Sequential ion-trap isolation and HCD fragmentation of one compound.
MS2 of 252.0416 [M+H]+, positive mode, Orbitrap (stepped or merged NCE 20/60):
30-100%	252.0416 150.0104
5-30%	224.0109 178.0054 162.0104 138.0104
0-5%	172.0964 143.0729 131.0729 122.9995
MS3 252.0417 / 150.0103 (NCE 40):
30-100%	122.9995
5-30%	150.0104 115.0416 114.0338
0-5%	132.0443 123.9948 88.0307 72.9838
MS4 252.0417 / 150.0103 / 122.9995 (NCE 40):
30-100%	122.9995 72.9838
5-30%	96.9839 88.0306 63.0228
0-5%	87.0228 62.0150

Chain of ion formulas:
C12H11ClNO3+, minus C4H6O3 gives C8H5ClN+, minus CHN gives C7H4Cl+
{"formula": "C12H10ClNO3", "smiles": "CCn1cc(C(=O)O)c(=O)c2cc(Cl)ccc21", "name": "6-chloro-1-ethyl-4-oxo-1,4-dihydroquinoline-3-carboxylic acid"}
